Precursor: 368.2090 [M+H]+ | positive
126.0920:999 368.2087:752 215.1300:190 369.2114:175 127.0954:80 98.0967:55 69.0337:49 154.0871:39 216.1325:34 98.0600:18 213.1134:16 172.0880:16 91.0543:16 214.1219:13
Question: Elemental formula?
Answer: C20H25N5O2
Question: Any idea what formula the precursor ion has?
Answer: C20H26N5O2+
Question: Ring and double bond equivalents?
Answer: 11
Question: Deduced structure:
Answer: CCC(C(=O)N1CCn2c(Cc3ccccc3)nnc2C1)N1CCCC1=O
Question: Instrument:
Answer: Bruker timsTOF Pro 2
Question: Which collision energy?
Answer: stepped 20/40/60 eV
Question: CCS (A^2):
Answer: 185.3
